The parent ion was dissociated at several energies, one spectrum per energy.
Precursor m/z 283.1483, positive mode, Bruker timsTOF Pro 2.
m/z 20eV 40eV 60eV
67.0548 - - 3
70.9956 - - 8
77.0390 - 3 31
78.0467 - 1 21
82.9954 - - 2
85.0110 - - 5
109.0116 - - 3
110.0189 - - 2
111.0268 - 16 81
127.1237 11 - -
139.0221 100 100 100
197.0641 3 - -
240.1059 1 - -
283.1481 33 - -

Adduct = [M+H]+
Fragments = 139.0221 C7H7OS+, 127.1237 C7H15N2+, 111.0268 C6H7S+, 78.0467 C6H6+
Formula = C14H22N2O2S
Smiles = Cc1cc(C(=O)N2CCN(CC(C)O)CC2)c(C)s1
